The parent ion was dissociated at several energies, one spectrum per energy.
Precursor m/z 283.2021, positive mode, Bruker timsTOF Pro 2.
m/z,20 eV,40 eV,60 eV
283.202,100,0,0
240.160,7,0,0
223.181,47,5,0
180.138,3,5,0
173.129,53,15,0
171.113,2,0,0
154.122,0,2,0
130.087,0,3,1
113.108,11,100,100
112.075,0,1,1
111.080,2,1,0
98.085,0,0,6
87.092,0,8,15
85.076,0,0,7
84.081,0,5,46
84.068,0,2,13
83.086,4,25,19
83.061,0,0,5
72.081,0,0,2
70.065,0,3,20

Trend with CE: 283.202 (C15H27N2O3+) dominant early, 113.108 (C6H13N2+) dominant late.
Which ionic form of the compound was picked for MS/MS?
[M+H]+
MolecularFormula:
C15H26N2O3
Q: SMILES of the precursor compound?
CC(CC(=O)O)N1CCN(C(=O)CC2CCCC2)CC1
Which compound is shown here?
3-[4-(2-cyclopentylacetyl)piperazin-1-yl]butanoic acid
